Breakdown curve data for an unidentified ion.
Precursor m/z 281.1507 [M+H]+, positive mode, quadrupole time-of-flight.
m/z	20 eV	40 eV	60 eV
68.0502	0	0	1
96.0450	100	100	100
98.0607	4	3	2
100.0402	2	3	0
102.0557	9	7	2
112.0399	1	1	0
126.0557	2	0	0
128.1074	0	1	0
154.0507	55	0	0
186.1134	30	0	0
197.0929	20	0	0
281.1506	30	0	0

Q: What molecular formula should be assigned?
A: C14H20N2O4
Q: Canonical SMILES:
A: C1CN(C(=O)COCc2ncc(C)o2)C2(CCC2)CO1
Q: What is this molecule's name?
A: 2-[(5-methyl-1,3-oxazol-2-yl)methoxy]-1-{8-oxa-5-azaspiro[3.5]nonan-5-yl}ethan-1-one
